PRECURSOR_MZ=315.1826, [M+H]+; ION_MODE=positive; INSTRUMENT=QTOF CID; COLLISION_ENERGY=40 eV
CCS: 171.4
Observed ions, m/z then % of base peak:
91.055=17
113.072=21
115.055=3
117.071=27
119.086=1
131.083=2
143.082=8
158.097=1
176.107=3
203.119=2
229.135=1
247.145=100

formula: C17H22N4O2
name: 2-benzyl-N-[2-(1H-imidazol-1-yl)ethyl]morpholine-4-carboxamide
smiles: c1cncn1CCNC(=O)N1CCOC(Cc2ccccc2)C1
